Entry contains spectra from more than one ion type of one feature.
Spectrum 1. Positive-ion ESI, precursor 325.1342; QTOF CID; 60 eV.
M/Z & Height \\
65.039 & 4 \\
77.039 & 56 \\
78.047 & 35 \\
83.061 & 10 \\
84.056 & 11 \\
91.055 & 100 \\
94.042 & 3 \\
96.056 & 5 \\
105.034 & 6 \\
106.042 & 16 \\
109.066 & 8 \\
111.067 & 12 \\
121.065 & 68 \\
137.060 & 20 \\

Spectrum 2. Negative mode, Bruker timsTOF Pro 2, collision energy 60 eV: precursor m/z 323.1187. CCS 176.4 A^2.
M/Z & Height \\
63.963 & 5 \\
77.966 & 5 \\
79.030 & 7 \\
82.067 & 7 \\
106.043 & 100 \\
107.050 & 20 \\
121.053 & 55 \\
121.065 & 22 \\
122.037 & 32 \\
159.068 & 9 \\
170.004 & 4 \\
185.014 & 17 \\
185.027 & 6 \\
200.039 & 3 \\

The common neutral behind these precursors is 324.1269 from 325.1342 as [M+H]+, 324.1260 from 323.1187 as [M-H]-.
1. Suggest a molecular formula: C14H20N4O3S
2. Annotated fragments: from the [M+H]+ precursor, 121.065 C8H9O+, 111.067 C4H7N4+, 91.055 C7H7+, 78.047 C6H6+, 77.039 C6H5+
3. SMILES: CCn1nnc(C)c1CNS(=O)(=O)c1ccc(OC)cc1C
